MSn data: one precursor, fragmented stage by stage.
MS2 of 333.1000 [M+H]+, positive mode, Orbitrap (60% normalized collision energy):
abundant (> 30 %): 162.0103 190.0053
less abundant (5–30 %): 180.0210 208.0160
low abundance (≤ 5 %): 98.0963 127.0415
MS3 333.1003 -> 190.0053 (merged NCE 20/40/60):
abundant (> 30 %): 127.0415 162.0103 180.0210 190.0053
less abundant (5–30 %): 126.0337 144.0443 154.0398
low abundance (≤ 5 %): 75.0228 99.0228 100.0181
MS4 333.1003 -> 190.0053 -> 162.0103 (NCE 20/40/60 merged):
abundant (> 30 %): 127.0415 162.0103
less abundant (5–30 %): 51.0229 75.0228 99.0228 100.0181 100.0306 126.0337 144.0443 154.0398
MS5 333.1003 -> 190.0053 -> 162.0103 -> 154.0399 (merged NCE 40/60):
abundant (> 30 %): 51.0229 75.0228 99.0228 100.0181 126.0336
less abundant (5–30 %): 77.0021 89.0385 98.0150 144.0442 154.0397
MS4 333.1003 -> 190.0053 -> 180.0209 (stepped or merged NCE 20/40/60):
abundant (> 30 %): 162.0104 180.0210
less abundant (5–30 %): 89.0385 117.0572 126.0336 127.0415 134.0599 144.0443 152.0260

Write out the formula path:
C17H18ClN2O3+ -(C7H13NO2)-> C10H5ClNO+ -(CO)-> C9H5ClN+
- MolecularFormula: C17H17ClN2O3
- Report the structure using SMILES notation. CC1(C(=O)O)CCCN(C(=O)c2ccc(Cl)c3cccnc23)C1
